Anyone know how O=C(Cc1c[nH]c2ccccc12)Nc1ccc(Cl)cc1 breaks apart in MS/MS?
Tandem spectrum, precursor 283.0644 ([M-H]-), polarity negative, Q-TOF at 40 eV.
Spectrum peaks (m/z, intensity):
126.0117: 1.000
128.0511: 0.311
130.0668: 0.455
Collision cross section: 166.5
